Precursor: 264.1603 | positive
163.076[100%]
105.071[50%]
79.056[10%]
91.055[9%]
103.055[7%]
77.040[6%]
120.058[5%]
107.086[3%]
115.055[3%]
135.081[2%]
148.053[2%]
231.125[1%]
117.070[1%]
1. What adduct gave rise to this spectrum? [M+H]+
2. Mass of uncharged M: 263.1521
3. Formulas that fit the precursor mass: C15H21NO3 (+3.3 ppm), C10H22ClN5O (+6.6 ppm), C8H18FN7O2 (+9.2 ppm); 9 CHNOPSFCl formulas within 10 ppm
4. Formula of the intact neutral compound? C15H21NO3
5. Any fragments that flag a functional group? 77.040 = phenyl
6. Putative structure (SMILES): COc1c(C)cc(C(=O)N2CCCC2CO)cc1C
7. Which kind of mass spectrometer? Bruker timsTOF Pro 2
8. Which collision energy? 40 eV
9. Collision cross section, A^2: 164.7
